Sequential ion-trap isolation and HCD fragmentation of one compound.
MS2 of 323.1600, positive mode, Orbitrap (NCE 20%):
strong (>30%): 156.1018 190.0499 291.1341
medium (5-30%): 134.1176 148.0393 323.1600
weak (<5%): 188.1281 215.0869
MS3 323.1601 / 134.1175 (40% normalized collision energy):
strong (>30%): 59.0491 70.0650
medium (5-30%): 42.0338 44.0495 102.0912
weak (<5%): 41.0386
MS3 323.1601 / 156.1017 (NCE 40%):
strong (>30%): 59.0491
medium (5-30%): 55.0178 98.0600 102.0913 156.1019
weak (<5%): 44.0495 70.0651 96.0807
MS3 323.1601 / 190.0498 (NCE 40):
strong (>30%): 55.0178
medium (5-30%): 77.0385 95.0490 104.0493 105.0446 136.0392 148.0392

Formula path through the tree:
C16H23N2O5+, minus C10H7NO3 gives C6H16NO2+
C16H23N2O5+, minus C8H9NO3 gives C8H14NO2+
C16H23N2O5+, minus C6H15NO2 gives C10H8NO3+
Q: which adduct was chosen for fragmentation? [M+H]+
Formula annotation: C16H22N2O5
Propose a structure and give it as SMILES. COCCN(CCOC)C(=O)CCn1c(=O)oc2ccccc21
